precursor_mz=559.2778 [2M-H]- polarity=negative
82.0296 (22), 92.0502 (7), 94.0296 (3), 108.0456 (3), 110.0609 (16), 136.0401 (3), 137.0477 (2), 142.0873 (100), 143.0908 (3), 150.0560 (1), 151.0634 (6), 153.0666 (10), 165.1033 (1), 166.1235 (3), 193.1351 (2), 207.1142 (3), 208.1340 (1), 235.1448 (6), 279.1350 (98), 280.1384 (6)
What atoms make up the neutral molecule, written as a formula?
C14H20N2O4
What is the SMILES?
Cc1cc(CCC(=O)N2CCC(CC(=O)O)CC2)no1
MS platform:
Bruker timsTOF Pro 2
Which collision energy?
60 eV
CCS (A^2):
231.8
